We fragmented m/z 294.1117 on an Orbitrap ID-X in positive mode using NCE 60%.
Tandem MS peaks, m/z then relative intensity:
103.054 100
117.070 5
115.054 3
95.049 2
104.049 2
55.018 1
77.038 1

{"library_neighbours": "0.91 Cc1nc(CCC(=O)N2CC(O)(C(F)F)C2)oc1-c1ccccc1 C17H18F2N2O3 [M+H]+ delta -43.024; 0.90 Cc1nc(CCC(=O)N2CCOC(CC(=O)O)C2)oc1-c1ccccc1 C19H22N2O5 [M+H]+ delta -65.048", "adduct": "[M+H]+", "neutral_mass": "293.1052", "formula": "C18H15NO3", "rdbe": "12", "class": "Oxazoles", "name": "oxaprozin", "smiles": "O=C(O)CCc1nc(-c2ccccc2)c(-c2ccccc2)o1"}
